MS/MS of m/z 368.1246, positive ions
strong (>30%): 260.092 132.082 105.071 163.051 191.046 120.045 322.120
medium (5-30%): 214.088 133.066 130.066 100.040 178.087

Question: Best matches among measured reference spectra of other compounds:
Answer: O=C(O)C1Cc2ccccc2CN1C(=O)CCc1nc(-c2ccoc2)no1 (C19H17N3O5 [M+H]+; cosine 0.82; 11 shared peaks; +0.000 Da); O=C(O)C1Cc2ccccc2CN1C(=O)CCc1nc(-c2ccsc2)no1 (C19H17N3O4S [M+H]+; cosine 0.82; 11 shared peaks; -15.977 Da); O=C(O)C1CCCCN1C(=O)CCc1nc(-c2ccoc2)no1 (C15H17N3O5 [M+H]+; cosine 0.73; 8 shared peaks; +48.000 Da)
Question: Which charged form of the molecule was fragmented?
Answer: [M+H]+
Question: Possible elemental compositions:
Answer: C19H17N3O5 (+1.4 ppm), C12H14F5N7O (-1.8 ppm), C14H18ClN7O3 (+3.7 ppm), C13H25ClF3NO3S (-6.1 ppm), C10H19F5N5O2P (-6.3 ppm); 107 CHNOPSFCl formulas within 10 ppm
Question: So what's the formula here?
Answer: C19H17N3O5
Question: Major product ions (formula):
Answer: 163.051 C8H7N2O2+, 132.082 C9H10N+, 105.071 C8H9+
Question: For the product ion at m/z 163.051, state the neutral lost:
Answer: C11H11NO3
Question: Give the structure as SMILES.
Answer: O=C(O)C1Cc2ccccc2CN1C(=O)CCc1nc(-c2ccco2)no1
Question: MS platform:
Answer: Bruker timsTOF Pro 2
Question: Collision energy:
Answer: stepped 20/40/60 eV
Question: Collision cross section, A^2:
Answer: 185.5
